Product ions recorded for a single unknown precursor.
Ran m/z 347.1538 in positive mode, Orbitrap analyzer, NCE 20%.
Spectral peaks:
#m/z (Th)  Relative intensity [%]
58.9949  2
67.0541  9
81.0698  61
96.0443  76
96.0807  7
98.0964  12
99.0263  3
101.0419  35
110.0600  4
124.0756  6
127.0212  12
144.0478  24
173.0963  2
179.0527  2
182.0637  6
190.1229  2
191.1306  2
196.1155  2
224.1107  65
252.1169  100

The [M+H]+ assignment implies a neutral mass of 347.1538 - 1.0073 = 346.1465 Da.
With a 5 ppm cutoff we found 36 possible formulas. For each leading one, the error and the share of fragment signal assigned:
C17H22N4O2S +0.5 ppm, 100%
C14H23FN4O3S -2.8 ppm, 100%
C15H27N2O3PS -4.3 ppm, 100%
C16H27ClN2O2S -4.8 ppm, 100%
C10H19FN10OS +5.0 ppm, 100%
Rather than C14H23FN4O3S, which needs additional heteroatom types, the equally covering C17H22N4O2S is selected (+0.5 ppm, RDBE 9).
Which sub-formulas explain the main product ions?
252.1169 C12H18N3OS+, loss of C5H5NO
124.0756 C7H10NO+, loss of C10H13N3OS
98.0964 C6H12N+, loss of C11H11N3O2S
96.0807 C6H10N+, loss of C11H13N3O2S
96.0443 C5H6NO+, loss of C12H17N3OS
81.0698 C6H9+, loss of C11H14N4O2S
67.0541 C5H7+, loss of C12H16N4O2S
Likely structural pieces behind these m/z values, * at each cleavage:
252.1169 *C1CCC(NC(=O)c2snnc2CCC)CC1
124.0756 *C(=O)NC1CCC(*)CC1
98.0964 *NC1CCC(*)CC1
96.0807 *NC1CCC(*)CC1
The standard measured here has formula C17H22N4O2S and structure CCCc1nnsc1C(=O)NC1CCC(Oc2ccccn2)CC1.
